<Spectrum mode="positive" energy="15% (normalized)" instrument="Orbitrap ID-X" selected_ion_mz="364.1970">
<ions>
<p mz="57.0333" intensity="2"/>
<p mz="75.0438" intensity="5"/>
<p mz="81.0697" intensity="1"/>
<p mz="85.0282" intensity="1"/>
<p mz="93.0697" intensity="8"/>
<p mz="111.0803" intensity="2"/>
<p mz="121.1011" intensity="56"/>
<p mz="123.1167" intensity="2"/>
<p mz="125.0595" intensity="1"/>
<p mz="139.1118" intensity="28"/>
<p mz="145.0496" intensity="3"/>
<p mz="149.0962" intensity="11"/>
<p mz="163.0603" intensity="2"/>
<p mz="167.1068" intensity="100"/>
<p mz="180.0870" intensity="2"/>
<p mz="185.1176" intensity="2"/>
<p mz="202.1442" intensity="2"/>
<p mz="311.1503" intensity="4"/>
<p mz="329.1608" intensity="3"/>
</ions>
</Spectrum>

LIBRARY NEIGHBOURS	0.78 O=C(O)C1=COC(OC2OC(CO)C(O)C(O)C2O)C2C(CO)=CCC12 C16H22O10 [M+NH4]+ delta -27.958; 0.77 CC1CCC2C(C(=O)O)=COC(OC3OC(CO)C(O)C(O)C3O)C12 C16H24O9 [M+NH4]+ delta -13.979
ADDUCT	[M+NH4]+
FORMULA	C16H26O8
RDBE	4
CLASS	Terpene glycosides
NP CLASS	Terpenoids > Monoterpenoids > Acyclic monoterpenoids
GROUPS	ester, alcohol, glycoside
SMILES	CC(=CCO)CCC=C(C)C(=O)OC1OC(CO)C(O)C(O)C1O
NAME	[(2S,3R,4S,5S,6R)-3,4,5-trihydroxy-6-(hydroxymethyl)oxan-2-yl] (2E,6E)-8-hydroxy-2,6-dimethylocta-2,6-dienoate
REPORTED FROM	Radermachera sinica, Penstemon virens
